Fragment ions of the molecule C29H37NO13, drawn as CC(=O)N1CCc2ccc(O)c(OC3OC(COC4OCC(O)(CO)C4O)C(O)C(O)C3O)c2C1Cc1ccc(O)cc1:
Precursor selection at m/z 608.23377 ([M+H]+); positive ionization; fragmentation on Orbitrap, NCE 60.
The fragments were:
strong (>30%): 107.04923 [C7H7O+] 255.10185 [C16H15O3+] 272.12848 [C16H18NO3+] 161.05994 [C10H9O2+]
medium (5-30%): 164.07095 [C9H10NO2+] 143.04939 [C10H7O+] 123.04414 [C7H7O2+] 145.06505 [C10H9O+]
